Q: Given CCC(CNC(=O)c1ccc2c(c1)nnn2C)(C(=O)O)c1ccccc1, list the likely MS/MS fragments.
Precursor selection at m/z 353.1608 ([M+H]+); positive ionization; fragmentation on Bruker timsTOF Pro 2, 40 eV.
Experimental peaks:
91.055	2 <C7H7+>
104.050	22
105.034	3 <C7H5O+>
106.065	2
117.022	5
131.086	5 <C10H11+>
132.045	72 <C8H6NO+>
133.064	27 <C9H9O+>
160.051	100 <C8H6N3O+>
177.078	6 <C8H9N4O+>
178.062	7
189.077	8 <C9H9N4O+>
